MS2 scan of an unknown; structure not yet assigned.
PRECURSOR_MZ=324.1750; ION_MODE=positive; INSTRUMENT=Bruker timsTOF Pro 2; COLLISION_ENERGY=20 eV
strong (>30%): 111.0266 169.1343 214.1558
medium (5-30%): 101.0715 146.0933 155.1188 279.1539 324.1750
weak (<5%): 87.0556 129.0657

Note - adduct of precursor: [M+H]+. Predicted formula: C16H25N3O2S. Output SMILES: CC(c1cccs1)N(C)C(=O)CN(CC(N)=O)C1CCCC1. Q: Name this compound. 2-[(carbamoylmethyl)(cyclopentyl)amino]-N-methyl-N-[1-(thiophen-2-yl)ethyl]acetamide.
